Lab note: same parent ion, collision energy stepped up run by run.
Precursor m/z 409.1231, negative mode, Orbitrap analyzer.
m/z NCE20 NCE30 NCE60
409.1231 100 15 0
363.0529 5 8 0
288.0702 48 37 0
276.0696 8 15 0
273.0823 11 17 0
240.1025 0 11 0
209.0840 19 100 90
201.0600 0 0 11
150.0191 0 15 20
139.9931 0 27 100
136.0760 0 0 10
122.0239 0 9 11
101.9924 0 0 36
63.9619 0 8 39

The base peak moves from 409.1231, C22H21N2O4S-, at the lowest energy to 139.9931, C6H4O2S-, at the highest.
- What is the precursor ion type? [M-H]-
- MolecularFormula: C22H22N2O4S
- SMILES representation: c1cccc(CNC(=O)c2ccc(S(=O)(=O)N(C)c3ccccc3OC)cc2)c1
